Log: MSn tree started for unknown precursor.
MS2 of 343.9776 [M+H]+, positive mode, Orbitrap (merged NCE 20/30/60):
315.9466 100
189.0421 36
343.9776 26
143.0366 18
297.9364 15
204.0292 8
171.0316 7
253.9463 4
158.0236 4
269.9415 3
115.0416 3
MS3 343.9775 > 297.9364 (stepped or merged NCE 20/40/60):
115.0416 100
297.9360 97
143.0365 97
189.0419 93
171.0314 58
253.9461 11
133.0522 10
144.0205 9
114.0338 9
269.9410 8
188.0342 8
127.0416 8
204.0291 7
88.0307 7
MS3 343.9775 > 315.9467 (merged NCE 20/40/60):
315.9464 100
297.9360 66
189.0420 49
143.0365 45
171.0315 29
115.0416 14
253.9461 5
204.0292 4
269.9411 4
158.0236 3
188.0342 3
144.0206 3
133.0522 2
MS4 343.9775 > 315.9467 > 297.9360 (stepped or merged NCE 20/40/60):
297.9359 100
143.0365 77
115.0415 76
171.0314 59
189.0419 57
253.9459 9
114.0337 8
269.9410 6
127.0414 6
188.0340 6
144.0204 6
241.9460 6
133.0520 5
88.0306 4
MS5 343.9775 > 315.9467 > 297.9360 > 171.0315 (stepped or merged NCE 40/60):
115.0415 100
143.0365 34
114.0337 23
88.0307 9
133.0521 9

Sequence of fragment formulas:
C12H11INO3+ -(C2H6O)-> C10H5INO2+
C12H11INO3+ -(C2H4)-> C10H7INO3+ -(H2O)-> C10H5INO2+ -(I)-> C10H5NO2+
Question: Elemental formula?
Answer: C12H10INO3
Question: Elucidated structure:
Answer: c1cc(I)c2[nH]cc(C(=O)OCC)c(=O)c2c1
